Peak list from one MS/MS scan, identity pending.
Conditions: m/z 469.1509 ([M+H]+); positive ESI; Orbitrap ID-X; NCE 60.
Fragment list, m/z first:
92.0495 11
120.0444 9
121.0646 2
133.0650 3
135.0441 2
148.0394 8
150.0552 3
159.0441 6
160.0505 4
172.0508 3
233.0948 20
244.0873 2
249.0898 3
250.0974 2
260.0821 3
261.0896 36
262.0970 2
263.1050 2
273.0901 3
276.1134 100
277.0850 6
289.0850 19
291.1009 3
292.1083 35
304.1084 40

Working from [M+H]+: M = 469.1509 - 1.0073 = 468.1436 Da.
Formula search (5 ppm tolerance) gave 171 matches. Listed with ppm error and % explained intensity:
C19H25F4N2O5P -0.2 ppm, 100%
C17H22FN8O5P +0.3 ppm, 100%
C26H20N4O5 +0.5 ppm, 100%
C19H20N10O3S -0.9 ppm, 100%
Equal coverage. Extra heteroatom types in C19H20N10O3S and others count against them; C26H20N4O5 stands (+0.5 ppm, RDBE 19).
Interpreting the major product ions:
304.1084 C18H14N3O2+, loss of C8H7NO3
292.1083 C17H14N3O2+, loss of C9H7NO3
276.1134 C17H14N3O+, loss of C9H7NO4
150.0552 C8H8NO2+, loss of C18H13N3O3
148.0394 C8H6NO2+, loss of C18H15N3O3
120.0444 C7H6NO+, loss of C19H15N3O4
92.0495 C6H6N+, loss of C20H15N3O5
Cleaved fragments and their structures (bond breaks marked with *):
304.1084 *Cn1c2ccccc2n2c(=O)cc(-c3ccc(OC)cc3)nc12
292.1083 *n1c2ccccc2n2c(=O)cc(-c3ccc(OC)cc3)nc12
276.1134 *Cn1c2ccccc2n2c(=O)cc(-c3ccc(*)cc3)nc12
Record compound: N-(1,3-benzodioxol-5-yl)-2-[2-(4-methoxyphenyl)-4-oxopyrimido[1,2-a]benzimidazol-10(4H)-yl]acetamide [C26H20N4O5] C1Oc2ccc(NC(=O)Cn3c4ccccc4n4c(=O)cc(-c5ccc(OC)cc5)nc34)cc2O1
